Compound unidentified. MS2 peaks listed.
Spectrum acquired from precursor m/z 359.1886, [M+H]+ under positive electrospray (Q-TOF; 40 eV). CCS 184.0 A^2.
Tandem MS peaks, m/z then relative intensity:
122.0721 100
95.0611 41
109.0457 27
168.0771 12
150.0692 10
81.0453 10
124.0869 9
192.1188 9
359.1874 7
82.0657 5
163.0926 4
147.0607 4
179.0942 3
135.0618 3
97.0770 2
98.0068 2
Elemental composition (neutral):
C19H23FN4O2
Write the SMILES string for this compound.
CNc1nc(C)cc(C(=O)N2CCC(CO)(Cc3ccc(F)cc3)C2)n1
